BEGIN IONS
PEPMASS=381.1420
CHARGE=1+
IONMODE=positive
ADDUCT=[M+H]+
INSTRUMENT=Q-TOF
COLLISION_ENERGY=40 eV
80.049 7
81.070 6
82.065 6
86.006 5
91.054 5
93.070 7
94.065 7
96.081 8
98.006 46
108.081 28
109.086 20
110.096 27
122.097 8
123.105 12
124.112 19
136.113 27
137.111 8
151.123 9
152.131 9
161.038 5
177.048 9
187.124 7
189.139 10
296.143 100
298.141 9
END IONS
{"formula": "C17H24N4O2S2", "smiles": "CN(Cc1nccs1)C1CC12CCN(S(=O)(=O)CC1(C#N)CC1)CC2"}
